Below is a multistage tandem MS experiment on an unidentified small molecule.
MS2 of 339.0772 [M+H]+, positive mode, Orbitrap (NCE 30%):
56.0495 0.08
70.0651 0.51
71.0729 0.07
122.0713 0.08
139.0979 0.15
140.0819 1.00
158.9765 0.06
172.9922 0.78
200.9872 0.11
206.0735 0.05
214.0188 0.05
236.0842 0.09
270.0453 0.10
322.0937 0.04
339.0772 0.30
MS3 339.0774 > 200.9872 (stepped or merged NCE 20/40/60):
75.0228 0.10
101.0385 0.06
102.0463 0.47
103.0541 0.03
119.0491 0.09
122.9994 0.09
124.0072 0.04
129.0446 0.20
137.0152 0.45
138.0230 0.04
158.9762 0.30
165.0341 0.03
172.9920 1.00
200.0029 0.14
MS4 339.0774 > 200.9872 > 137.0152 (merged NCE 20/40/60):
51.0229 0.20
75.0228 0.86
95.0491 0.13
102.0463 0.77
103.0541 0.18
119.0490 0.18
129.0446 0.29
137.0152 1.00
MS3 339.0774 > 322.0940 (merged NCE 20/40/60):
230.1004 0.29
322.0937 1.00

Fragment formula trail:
C15H17Cl2N4O+ -(C6H10N4)-> C9H7Cl2O+ -(CHClO)-> C8H6Cl+
Formula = C15H16Cl2N4O
Smiles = O=C(CCc1c(Cl)cccc1Cl)N1CC(Cn2ccnn2)C1
